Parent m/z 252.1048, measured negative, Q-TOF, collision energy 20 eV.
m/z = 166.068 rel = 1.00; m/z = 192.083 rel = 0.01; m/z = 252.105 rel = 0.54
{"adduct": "[M-H]-", "neutral_mass": "253.1114", "formula": "C13H16FNO3", "fragments": "166.068 C9H9FNO-", "groups": "carboxylic acid; amide; benzene ring; aryl fluoride", "name": "3-[(2-ethyl-5-fluorophenyl)formamido]butanoic acid", "smiles": "CCc1ccc(F)cc1C(=O)NC(C)CC(=O)O"}
